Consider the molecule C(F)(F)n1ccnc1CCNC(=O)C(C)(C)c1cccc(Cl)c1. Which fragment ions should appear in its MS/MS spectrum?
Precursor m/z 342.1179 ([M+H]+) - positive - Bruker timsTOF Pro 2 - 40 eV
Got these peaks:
mz,intensity
95.0606,103
125.0158,519
133.0575,84
145.0578,536
153.0472,999
162.0838,38
CCS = 177.1
